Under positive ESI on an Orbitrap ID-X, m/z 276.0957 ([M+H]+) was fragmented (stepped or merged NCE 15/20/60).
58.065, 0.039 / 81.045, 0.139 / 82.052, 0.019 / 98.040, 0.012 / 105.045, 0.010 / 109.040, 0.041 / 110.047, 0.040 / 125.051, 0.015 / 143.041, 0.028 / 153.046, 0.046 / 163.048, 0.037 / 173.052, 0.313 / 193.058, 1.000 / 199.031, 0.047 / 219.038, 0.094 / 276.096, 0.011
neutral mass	275.0882
formula	C11H12F3N3O2
fragments	193.058 C7H8F3N2O+; 173.052 C7H7F2N2O+; 81.045 C4H5N2+
rdbe	6
smiles	O=C(Nc1cccn(CC(F)(F)F)c1=O)NC1CC1
